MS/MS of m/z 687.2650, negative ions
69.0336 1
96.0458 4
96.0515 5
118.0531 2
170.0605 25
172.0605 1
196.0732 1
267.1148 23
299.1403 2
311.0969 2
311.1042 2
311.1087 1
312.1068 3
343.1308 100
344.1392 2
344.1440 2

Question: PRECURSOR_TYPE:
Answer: [2M-H]-
Question: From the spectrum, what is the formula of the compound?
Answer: C18H20N2O5
Question: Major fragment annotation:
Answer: 343.1308 C18H19N2O5-, 267.1148 C16H15N2O2-, 170.0605 C11H8NO-, 96.0458 C5H6NO-
Question: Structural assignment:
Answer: COCC(NC(=O)CCNC(=O)c1ccc2ccccc2c1)C(=O)O
Question: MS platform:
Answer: Bruker timsTOF Pro 2
Question: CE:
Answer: 20/40/60 eV combined
Question: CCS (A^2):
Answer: 248.2
